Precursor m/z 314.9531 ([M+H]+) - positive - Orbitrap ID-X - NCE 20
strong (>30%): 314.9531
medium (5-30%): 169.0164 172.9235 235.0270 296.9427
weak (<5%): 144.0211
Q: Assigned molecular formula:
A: C11H8BrClN2O2
Q: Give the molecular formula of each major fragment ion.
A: 296.9427 C11H7BrClN2O+, 235.0270 C11H8ClN2O2+, 172.9235 C5H2BrO2+, 169.0164 C7H6ClN2O+
Q: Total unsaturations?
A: 8
Q: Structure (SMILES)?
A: Cc1nc(NC(=O)c2ccc(Br)o2)ccc1Cl
